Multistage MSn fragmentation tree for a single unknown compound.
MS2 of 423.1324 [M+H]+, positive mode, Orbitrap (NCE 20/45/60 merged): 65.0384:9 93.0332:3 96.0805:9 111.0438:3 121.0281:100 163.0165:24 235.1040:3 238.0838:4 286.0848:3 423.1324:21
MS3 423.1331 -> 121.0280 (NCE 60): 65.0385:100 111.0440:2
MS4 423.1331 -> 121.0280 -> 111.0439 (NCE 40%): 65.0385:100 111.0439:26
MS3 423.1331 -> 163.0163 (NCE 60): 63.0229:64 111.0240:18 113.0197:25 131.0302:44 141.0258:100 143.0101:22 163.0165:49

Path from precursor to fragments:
C21H19F4N2O3+ -(C14H14F4N2O)-> C7H5O2+
C21H19F4N2O3+ -(C14H16N2O3)-> C7H3F4+
{"formula": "C21H18F4N2O3", "smiles": "O=C1NCC2(CCN(C(=O)C(F)(F)c3cc(F)cc(F)c3)CC2)Oc2ccccc21"}
